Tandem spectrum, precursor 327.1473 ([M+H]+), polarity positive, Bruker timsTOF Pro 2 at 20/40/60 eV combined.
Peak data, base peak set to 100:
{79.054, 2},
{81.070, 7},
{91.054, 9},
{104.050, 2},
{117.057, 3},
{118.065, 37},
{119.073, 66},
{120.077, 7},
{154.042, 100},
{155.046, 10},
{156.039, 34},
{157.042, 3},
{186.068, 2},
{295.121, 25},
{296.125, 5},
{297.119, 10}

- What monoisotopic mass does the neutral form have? 326.1397
- State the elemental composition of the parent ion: C16H24ClN2O3+
- Which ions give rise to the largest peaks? 295.121 C15H20ClN2O2+, 154.042 C8H9ClN+, 119.073 C8H9N+, 118.065 C8H8N+, 91.054 C7H7+, 81.070 C6H9+
- Propose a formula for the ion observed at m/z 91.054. C7H7+
- Which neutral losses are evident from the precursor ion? CH4O (methanol) to 295.121
- Are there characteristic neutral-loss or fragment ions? 91.054 = benzyl/tropylium
- Molecular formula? C16H23ClN2O3
- Sum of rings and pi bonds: 6
- Which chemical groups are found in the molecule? alcohol; methoxy; urea; benzene ring; aryl chloride
- Structure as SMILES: COC(CNC(=O)NC1CCC(O)CC1)c1ccc(Cl)cc1
- Identified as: 1-[2-(4-chlorophenyl)-2-methoxyethyl]-3-(4-hydroxycyclohexyl)urea
